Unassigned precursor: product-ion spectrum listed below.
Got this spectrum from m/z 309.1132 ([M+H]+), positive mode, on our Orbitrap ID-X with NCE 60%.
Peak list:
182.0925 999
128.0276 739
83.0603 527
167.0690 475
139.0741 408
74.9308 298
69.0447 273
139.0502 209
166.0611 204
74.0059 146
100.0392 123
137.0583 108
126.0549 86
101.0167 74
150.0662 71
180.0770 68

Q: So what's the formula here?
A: C12H16N6O2S
Q: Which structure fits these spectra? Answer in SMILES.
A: COc1cc(OC)nc(N2CCN(c3cnsn3)CC2)n1
